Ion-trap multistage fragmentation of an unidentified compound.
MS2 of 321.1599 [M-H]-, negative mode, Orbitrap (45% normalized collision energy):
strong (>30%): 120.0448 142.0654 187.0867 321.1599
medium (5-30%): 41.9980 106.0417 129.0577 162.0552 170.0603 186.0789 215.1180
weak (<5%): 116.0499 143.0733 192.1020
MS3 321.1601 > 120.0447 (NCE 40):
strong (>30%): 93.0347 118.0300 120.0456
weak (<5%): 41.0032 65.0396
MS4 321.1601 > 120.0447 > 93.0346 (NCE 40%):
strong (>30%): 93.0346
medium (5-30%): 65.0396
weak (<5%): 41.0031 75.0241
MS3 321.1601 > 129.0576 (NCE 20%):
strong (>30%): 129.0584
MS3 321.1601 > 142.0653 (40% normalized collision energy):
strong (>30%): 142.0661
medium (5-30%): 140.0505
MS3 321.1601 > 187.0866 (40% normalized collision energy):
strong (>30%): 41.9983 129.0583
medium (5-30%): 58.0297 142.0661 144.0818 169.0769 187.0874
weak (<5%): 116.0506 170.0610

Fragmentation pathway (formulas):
C20H21N2O2- -(C13H15NO)-> C7H6NO- -(CHN)-> C6H5O-
C20H21N2O2- -(C11H14NO2)-> C9H7N-
C20H21N2O2- -(C10H13NO2)-> C10H8N-
C20H21N2O2- -(C9H10O)-> C11H11N2O-
{"formula": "C20H22N2O2", "smiles": "CCOc1ccc(CNC(=O)CCc2cccc3[nH]ccc23)cc1", "name": "N-[(4-ETHOXYPHENYL)METHYL]-3-(1H-INDOL-4-YL)PROPANAMIDE"}
